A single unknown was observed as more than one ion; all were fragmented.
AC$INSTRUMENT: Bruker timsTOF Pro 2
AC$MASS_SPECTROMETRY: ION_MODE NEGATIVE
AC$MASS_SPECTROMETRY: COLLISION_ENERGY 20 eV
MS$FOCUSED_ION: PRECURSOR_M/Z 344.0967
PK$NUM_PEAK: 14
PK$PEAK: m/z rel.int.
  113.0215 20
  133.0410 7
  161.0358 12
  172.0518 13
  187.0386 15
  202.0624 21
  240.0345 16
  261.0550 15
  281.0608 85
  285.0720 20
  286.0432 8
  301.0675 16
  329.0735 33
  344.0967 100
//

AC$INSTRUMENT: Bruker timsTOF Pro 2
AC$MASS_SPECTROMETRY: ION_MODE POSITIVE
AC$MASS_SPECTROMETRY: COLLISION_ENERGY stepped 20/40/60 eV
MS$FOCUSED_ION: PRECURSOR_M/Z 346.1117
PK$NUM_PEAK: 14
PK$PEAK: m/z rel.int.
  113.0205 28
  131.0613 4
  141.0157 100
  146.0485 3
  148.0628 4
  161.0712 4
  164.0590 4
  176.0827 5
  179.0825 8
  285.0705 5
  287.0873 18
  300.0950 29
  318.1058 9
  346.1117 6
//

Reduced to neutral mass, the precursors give 345.1040 from 344.0967 as [M-H]-; 345.1044 from 346.1117 as [M+H]+.
Formula	C16H13F2N5O2
Fragments	from the [M-H]- precursor, 329.0735 C15H9F2N5O2-, 172.0518 C9H6N3O-, 113.0215 C6H3F2-
Smiles	COc1ccc(NC(=O)c2ccc(F)cc2F)cc1-n1nnnc1C
